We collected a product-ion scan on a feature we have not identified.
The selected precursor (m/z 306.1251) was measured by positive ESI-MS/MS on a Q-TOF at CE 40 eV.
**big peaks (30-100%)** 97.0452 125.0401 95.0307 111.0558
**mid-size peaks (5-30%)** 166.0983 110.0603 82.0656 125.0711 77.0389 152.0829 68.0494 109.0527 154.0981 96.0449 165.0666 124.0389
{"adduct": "[M+H]+", "formula": "C15H16FN3O3", "smiles": "Cc1noc(C2CCN(C(=O)COc3ccccc3F)C2)n1", "name": "2-(2-fluorophenoxy)-1-[3-(3-methyl-1,2,4-oxadiazol-5-yl)pyrrolidin-1-yl]ethan-1-one"}
